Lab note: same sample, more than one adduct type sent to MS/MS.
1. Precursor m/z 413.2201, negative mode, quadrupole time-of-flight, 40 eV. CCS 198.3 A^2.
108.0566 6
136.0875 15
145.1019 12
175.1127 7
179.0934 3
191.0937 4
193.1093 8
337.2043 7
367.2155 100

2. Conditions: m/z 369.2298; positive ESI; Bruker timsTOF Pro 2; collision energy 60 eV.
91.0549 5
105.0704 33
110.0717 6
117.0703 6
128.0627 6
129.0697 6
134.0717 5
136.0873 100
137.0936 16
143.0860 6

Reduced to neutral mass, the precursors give 368.2219 from 413.2201 as [M+HCOO]-, 368.2225 from 369.2298 as [M+H]+.
Formula	C21H28N4O2
Fragments	from the [M+H]+ precursor, 143.0860 C11H11+, 136.0873 C7H10N3+, 129.0697 C10H9+, 128.0627 C10H8+, 105.0704 C8H9+
Smiles	Cc1ccccc1C1(CNC(=O)C2CCc3nnc(C)n3C2)CCOCC1
